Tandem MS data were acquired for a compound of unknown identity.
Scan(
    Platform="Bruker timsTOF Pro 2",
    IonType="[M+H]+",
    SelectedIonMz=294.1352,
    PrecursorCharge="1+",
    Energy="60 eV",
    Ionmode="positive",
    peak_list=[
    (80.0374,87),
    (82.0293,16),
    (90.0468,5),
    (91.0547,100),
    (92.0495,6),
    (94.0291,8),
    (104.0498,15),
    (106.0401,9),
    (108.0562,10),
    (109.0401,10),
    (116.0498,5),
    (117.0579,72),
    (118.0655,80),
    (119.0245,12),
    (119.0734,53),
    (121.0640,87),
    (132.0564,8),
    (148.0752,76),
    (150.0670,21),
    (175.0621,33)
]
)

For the [M+H]+ case the neutral comes to 294.1352 - 1.0073 = 293.1279 Da.
Entry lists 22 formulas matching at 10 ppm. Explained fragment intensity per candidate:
C16H15N5O +0.9 ppm, 100%
C13H16FN5O2 -3.0 ppm, 100%
C14H20N3O2P -4.7 ppm, 85%
C15H20ClN3O -5.3 ppm, 85%
Rather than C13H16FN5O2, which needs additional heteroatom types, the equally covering C16H15N5O is selected (+0.9 ppm, RDBE 12).
Given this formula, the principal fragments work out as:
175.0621 C8H7N4O+, loss of C8H9N
148.0752 C9H10NO+, loss of C7H6N4
132.0564 C7H6N3+, loss of C9H10N2O
119.0734 C8H9N+, loss of C8H7N4O
119.0245 C6H3N2O+, loss of C10H13N3
118.0655 C8H8N+, loss of C8H8N4O
117.0579 C8H7N+, loss of C8H9N4O
104.0498 C7H6N+, loss of C9H10N4O
92.0495 C6H6N+, loss of C10H10N4O
Bond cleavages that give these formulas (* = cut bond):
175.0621 *C(=O)Nc1ccc2nc(C)nn2c1
148.0752 *C(=O)c1ccnc(C2CC2)c1
132.0564 *c1ccc2nc(C)nn2c1
119.0734 *c1ccnc(C2CC2)c1
Answer: C16H15N5O, n12cc(NC(=O)c3ccnc(C4CC4)c3)ccc1nc(C)n2
